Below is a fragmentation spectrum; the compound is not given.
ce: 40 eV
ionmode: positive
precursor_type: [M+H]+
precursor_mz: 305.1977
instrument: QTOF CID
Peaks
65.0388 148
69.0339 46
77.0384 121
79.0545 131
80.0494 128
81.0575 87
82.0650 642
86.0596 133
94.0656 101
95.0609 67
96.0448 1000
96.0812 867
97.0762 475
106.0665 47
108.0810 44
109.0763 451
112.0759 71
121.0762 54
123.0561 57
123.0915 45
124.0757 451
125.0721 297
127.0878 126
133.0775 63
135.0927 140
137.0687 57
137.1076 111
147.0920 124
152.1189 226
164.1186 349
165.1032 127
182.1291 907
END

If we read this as [M+H]+, the neutral should be 305.1977 - 1.0073 = 304.1904 Da.
Note: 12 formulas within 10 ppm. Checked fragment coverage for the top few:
C16H24N4O2 +1.6 ppm, 99%
C14H29N2O3P -3.8 ppm, 91%
C9H21FN10O +6.7 ppm, 98%
Chosen: C16H24N4O2. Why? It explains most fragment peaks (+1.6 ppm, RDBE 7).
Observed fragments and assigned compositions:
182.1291 C9H16N3O+, loss of C7H9NO
164.1186 C9H14N3+, loss of C7H11NO2
125.0721 C6H9N2O+, loss of C10H16N2O
124.0757 C7H10NO+, loss of C9H15N3O
109.0763 C6H9N2+, loss of C10H16N2O2
97.0762 C5H9N2+, loss of C11H16N2O2
96.0812 C6H10N+, loss of C10H15N3O2
96.0448 C5H6NO+, loss of C11H19N3O
82.0650 C5H8N+, loss of C11H17N3O2
Match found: C16H24N4O2 / CCc1noc(C)c1CNC1CCOC1c1cnn(C)c1C
Why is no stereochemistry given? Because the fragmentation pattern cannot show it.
